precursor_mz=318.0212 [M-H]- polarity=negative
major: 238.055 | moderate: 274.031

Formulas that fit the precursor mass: C12H14ClNO5S (+1.1 ppm), C10H11Cl2F4N3 (+5.8 ppm), C11H9N7OS2 (-7.9 ppm), C7H7F5N5O2P (+8.5 ppm), C8H18NO6PS2 (-8.9 ppm); 80 CHNOPSFCl formulas within 10 ppm. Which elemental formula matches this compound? C12H14ClNO5S. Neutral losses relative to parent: CO2 (carbon dioxide) to 274.031. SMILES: c1c(S(=O)(=O)NCC2(C)COC2)ccc(C(=O)O)c1Cl. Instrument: Bruker timsTOF Pro 2. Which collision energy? 20 eV. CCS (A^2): 174.8.
